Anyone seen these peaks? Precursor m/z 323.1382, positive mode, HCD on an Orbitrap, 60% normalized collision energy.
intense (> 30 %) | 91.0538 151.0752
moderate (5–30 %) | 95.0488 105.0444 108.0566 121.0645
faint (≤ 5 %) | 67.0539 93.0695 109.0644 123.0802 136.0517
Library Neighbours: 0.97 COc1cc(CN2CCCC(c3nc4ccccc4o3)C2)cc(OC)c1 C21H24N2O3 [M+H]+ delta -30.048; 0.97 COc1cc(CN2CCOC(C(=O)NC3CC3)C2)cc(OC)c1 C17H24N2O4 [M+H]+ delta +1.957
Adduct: [M+H]+
Formula: C19H18N2O3
Precursor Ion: C19H19N2O3+
Rdbe: 12
